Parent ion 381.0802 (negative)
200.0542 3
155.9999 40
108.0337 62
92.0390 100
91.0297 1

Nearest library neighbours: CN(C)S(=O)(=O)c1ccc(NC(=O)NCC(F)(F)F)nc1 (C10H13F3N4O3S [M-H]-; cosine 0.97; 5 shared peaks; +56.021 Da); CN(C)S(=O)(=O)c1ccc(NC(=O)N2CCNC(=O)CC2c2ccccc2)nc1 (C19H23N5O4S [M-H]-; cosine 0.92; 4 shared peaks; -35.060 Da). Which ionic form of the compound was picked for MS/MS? [M-H]-. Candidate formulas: C16H19ClN4O3S (+2.2 ppm), C9H19ClF3N6O3P (-5.8 ppm), C10H8F6N10 (+9.7 ppm); 185 CHNOPSFCl formulas within 10 ppm. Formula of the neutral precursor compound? C16H19ClN4O3S. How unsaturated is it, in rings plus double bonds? 9. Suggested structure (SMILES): CC(NC(=O)Nc1ccc(S(=O)(=O)N(C)C)cn1)c1cccc(Cl)c1. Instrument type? Bruker timsTOF Pro 2. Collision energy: 60 eV. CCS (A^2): 195.7.
